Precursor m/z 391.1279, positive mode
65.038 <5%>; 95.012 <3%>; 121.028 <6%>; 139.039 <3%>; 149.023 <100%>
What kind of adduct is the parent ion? [M+H]+
Calc. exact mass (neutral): 390.1216
Neutral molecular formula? C22H18N2O5
MS2 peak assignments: 149.023 C8H5O3+, 121.028 C7H5O2+, 65.038 C5H5+
Which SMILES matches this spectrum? c12ccc(C(=O)Nc3ccc4c(c3)N(C(=O)c3ccco3)CCC4)cc1OCO2
Instrument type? Orbitrap ID-X
Energy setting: NCE 60%
